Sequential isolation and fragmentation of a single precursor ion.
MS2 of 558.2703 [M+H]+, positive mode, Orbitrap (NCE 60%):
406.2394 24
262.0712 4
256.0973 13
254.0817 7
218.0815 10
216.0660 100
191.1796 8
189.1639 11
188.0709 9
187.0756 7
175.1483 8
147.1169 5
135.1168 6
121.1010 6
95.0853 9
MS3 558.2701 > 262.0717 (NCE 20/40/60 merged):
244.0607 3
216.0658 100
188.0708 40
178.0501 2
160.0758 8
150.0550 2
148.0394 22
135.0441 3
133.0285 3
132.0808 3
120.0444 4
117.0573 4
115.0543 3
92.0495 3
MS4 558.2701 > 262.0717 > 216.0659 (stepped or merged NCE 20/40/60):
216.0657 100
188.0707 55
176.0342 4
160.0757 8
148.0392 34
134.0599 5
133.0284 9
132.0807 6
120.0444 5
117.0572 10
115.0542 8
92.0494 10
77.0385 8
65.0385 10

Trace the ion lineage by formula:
C30H40NO9+ -(C17H28O4)-> C13H12NO5+ -(CH2O2)-> C12H10NO3+
Question: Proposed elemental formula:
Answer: C30H39NO9
Question: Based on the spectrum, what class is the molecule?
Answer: Amino acids, peptides, and analogues
Question: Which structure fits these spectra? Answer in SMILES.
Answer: CC(=O)OC1CCC2(C)C(CCC(C)C23Cc2c(O)cc4c(c2O3)CN(C(CCC(=O)O)C(=O)O)C4=O)C1(C)C
